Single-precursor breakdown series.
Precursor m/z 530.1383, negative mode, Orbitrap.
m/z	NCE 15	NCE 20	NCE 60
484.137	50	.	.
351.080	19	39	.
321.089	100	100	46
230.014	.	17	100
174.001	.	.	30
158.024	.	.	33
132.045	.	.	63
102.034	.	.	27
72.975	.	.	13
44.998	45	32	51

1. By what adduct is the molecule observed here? [M+HCOO]-
2. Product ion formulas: 351.080 C19H15N2O3S-, 132.045 C8H6NO-, 72.975 C2HOS-
3. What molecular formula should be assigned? C27H23N3O4S
4. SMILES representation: c1(SCC(=O)NCc2ccccc2)nc2c(oc3ccccc32)c(=O)n1Cc1cccc(OC)c1
